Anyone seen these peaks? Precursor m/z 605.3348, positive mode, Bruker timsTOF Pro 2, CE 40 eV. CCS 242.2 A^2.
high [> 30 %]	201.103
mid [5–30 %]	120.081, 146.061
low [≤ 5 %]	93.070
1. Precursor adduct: [2M+H]+
2. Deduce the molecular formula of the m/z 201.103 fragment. C12H13N2O+
3. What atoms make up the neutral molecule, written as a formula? C17H22N2O3
4. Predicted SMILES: C#CCNC(=O)NCc1ccc(COC2CCOCC2)cc1
